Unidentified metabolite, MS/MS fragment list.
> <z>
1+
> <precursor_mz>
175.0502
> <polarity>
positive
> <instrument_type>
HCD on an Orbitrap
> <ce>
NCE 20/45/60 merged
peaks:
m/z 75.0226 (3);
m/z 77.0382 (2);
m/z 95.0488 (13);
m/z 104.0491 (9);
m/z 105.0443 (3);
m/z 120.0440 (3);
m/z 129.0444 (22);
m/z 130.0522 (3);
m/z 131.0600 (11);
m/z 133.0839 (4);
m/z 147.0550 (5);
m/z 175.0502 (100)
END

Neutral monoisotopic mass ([M+H]+): 175.0502 - 1.0073 = 174.0429 Da
We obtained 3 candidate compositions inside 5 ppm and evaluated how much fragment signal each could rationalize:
C9H6N2O2 0.0 ppm, 95%
C6H10ClF3 +3.5 ppm, 0%
C4H7ClN6 +4.9 ppm, 0%
Unlike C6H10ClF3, C9H6N2O2 can explain m/z 129.0444, namely as C8H5N2+.
Top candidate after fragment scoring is C9H6N2O2 at 0.0 ppm with RDBE 8.
So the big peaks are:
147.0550 C8H7N2O+, loss of carbon monoxide (CO)
131.0600 C8H7N2+, loss of carbon dioxide (CO2)
129.0444 C8H5N2+, loss of formic acid (or H2O + CO) (CH2O2)
Fragment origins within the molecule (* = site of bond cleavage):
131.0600 *c1ccc2nccnc2c1
129.0444 *c1ccc2nccnc2c1
Compound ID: Quinoxaline-6-carboxylic acid; molecular formula C9H6N2O2; SMILES O=C(O)c1ccc2nccnc2c1
